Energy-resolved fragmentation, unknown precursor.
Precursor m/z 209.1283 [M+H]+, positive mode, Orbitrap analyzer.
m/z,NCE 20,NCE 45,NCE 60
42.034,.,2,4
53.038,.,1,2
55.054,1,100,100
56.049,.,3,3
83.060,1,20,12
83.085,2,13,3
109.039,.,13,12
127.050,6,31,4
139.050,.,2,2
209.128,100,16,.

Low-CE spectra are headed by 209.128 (C11H17N2O2+); high-CE spectra are headed by 55.054 (C4H7+).
Question: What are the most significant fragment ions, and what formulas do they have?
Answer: 127.050 C5H7N2O2+; 109.039 C5H5N2O+; 83.085 C6H11+; 83.060 C4H7N2+; 55.054 C4H7+
Question: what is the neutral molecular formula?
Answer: C11H16N2O2
Question: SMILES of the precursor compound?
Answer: C1CCCCC1c1nn(C)cc1C(=O)O
